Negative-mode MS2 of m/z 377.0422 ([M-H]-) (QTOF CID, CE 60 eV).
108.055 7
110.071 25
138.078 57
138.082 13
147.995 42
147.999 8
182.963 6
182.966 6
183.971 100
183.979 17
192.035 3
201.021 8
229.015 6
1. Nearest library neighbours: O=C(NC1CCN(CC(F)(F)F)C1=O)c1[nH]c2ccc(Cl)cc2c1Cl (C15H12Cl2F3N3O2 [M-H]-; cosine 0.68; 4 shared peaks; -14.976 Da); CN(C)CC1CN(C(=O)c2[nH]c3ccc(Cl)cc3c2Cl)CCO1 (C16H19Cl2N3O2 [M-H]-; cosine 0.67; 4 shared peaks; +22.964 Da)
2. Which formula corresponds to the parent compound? C14H12Cl2N8O
3. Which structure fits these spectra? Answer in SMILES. c1(Cl)c(Cl)cccc1-n1nncc1C(=O)N1CCCC1c1nnn[nH]1
